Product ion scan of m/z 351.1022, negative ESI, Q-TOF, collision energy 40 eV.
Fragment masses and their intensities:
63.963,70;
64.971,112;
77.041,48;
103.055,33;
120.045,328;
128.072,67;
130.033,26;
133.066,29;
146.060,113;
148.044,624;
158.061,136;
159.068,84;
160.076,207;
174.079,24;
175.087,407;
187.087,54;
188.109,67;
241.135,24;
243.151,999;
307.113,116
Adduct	[M-H]-
Formula	C16H20N2O5S
Smiles	O=C(O)C1CCCN(S(=O)(=O)C2CN(C(=O)c3ccccc3)C2)C1
